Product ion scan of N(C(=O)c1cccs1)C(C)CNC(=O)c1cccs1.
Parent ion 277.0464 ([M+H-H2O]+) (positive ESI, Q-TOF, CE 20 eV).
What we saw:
110.9900:100[C5H3OS+] 168.0468:29[C8H10NOS+] 277.0473:27[C13H13N2OS2+] 107.0503:26 109.0645:12 154.0565:10[C7H10N2S+]
Collision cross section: 155.7
